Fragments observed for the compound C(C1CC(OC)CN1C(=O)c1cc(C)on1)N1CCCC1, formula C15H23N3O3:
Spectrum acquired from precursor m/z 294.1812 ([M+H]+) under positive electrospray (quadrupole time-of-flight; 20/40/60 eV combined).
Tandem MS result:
80.049 6
82.065 4
84.045 3
84.081 3
97.065 3
108.045 11
110.024 45
121.079 3
128.107 2
136.113 3
149.071 2
191.082 4
223.108 72
294.182 100
Collision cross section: 169.5
